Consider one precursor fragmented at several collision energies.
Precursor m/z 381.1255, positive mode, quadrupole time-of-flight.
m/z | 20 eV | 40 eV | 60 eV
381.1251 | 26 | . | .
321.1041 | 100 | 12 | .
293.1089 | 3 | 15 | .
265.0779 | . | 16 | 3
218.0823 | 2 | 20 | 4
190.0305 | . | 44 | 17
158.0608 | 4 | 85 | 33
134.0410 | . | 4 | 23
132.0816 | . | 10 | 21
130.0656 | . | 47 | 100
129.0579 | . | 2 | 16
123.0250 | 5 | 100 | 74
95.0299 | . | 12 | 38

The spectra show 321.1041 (C19H14FN2O2+) as the strongest signal at low energy, with 130.0656 (C9H8N+) taking its place at high energy.
adduct: [M+H]+
fragments: 321.1041 C19H14FN2O2+; 293.1089 C18H14FN2O+; 265.0779 C16H10FN2O+; 190.0305 C10H5FNO2+; 134.0410 C8H5FN+; 130.0656 C9H8N+; 129.0579 C9H7N+; 95.0299 C6H4F+
formula: C21H17FN2O4
smiles: C(=O)(OC)C1CCN(C(=O)c2cc(-c3ccc(F)cc3)on2)c2ccccc21
name: methyl 1-[5-(4-fluorophenyl)-1,2-oxazole-3-carbonyl]-1,2,3,4-tetrahydroquinoline-4-carboxylate
